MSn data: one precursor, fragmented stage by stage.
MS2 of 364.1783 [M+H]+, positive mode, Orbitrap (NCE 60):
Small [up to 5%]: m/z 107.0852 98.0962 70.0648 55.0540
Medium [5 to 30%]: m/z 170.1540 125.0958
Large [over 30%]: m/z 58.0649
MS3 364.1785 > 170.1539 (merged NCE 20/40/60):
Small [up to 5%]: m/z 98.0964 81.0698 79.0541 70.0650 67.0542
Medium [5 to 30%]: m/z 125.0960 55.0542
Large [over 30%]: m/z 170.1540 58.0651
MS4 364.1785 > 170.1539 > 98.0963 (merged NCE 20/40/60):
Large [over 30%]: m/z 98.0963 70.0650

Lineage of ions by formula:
C19H27ClN3O2+ -(C9H7ClN2O)-> C10H20NO+ -(C4H8O)-> C6H12N+
Question: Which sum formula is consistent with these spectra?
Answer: C19H26ClN3O2
Question: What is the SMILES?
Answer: CC(C)C1(CO)CCCN(CCc2nc(-c3cccc(Cl)c3)no2)C1
